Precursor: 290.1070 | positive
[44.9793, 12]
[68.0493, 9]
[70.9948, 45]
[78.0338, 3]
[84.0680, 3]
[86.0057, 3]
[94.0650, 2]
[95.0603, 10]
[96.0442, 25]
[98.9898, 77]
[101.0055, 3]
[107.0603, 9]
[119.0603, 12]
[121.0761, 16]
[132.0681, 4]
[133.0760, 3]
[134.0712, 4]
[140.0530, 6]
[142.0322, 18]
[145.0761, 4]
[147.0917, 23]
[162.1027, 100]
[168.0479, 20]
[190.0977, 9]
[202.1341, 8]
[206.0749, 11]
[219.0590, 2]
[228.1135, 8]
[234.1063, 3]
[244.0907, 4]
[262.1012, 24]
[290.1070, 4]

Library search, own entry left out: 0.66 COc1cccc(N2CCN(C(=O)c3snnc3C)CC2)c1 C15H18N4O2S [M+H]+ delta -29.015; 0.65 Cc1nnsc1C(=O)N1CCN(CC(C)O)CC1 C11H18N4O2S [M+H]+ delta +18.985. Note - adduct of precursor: [M+H]+. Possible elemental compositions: C13H15N5OS (0.0 ppm), C7H14F3N5O4 (-0.2 ppm), C10H22ClFNO3P (-4.4 ppm), C8H15F4N5S (+4.5 ppm); 18 CHNOPSFCl formulas within 5 ppm. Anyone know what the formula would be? C13H15N5OS. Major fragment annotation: 162.1027 C9H12N3+, 147.0917 C9H11N2+, 121.0761 C7H9N2+, 119.0603 C7H7N2+, 96.0442 C5H6NO+. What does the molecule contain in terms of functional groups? amide; pyridine; piperazine. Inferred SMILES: Cc1nnsc1C(=O)N1CCN(c2ccccn2)CC1. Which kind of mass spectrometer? Orbitrap ID-X. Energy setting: stepped or merged NCE 15/20/60.
